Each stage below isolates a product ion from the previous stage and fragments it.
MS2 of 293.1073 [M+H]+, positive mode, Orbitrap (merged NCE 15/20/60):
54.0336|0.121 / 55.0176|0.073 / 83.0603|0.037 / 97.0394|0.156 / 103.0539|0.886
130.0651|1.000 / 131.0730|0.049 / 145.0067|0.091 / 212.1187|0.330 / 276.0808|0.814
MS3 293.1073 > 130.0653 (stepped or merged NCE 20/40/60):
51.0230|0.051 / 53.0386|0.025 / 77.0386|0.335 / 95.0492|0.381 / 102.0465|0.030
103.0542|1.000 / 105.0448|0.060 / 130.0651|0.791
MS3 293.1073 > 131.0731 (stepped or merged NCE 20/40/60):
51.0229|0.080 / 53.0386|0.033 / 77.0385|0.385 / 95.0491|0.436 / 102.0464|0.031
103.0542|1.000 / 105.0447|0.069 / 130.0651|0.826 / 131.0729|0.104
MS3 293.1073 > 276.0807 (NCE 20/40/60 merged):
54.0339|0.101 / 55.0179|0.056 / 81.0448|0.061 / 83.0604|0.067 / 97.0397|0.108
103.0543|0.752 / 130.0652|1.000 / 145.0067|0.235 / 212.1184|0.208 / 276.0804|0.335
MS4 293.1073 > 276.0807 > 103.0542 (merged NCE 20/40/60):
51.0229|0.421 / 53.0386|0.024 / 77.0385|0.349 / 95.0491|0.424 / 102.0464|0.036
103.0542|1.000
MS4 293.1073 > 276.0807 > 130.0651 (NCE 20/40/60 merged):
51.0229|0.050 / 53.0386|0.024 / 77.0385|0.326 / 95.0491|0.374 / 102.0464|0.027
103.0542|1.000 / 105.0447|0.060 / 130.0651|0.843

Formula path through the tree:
C13H17N4O2S+ -(C4H9N3O2S)-> C9H8N+
C13H17N4O2S+ -(C4H8N3O2S)-> C9H9N+
C13H17N4O2S+ -(H3N)-> C13H14N3O2S+ -(C5H7N3O2S)-> C8H7+
C13H17N4O2S+ -(H3N)-> C13H14N3O2S+ -(C4H6N2O2S)-> C9H8N+
formula: C13H16N4O2S
smiles: Cn1nccc1S(=O)(=O)NC1Cc2ccccc2C1N
